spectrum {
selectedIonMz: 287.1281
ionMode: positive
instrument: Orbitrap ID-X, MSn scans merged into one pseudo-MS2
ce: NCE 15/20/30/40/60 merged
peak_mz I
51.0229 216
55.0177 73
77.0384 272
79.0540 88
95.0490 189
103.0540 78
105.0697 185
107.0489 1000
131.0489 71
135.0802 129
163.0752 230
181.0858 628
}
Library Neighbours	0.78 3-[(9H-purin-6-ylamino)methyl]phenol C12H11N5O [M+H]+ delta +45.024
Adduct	[M+H]+
Formula	C17H18O4
Fragments	181.0858 C10H13O3+, 163.0752 C10H11O2+, 107.0489 C7H7O+, 95.0490 C6H7O+, 77.0384 C6H5+
Smiles	COc1cccc(OC)c1C(=O)CCc1ccc(O)cc1
Name	1-(2,6-dimethoxyphenyl)-3-(4-hydroxyphenyl)propan-1-one
